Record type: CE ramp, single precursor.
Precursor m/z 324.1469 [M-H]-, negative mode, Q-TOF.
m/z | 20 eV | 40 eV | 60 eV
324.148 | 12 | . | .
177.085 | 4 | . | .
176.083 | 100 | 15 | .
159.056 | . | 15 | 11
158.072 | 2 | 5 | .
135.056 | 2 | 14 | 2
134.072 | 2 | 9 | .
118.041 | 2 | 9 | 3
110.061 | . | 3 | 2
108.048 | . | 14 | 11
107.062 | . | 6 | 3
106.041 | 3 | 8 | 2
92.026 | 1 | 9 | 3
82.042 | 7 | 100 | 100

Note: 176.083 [C9H10N3O-] is the top peak at low CE, replaced by 82.042 [C3H4N3-] once the energy is high.
fragments: 176.083 C9H10N3O-; 159.056 C9H7N2O-; 135.056 C7H7N2O-; 82.042 C3H4N3-
formula: C17H19N5O2
smiles: Cc1ccc(Cn2nccc2NC(=O)NC(C)c2cccnc2)o1
